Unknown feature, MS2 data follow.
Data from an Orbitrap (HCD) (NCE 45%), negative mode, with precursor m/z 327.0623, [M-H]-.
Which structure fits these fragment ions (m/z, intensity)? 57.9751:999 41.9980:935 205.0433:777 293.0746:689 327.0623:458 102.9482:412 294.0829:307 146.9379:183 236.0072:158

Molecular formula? C17H16N2OS2. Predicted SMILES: C1CCCc2sc3nc(SCc4ccccc4)[nH]c(=O)c3c21.
